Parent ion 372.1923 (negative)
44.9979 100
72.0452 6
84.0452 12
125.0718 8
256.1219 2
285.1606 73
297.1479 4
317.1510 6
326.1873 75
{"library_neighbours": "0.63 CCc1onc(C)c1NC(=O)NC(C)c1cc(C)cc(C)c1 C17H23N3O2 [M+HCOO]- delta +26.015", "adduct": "[M+HCOO]-", "neutral_mass": "327.1947", "candidate_formulas": "C19H25N3O2 (-1.8 ppm), C10H27FN7O2P (-2.1 ppm), C14H25F4N3O (+2.2 ppm), C11H27ClFN7O (-2.7 ppm), C12H22FN9O (+2.9 ppm); 14 CHNOPSFCl formulas within 5 ppm", "formula": "C19H25N3O2", "neutral_losses": "CH2O2 (formic acid from the adduct) to 326.1873", "smiles": "Cc1noc(CC)c1NC(=O)NCC1CCc2ccccc2CC1", "instrument": "Orbitrap ID-X", "collision_energy": "NCE 20%"}
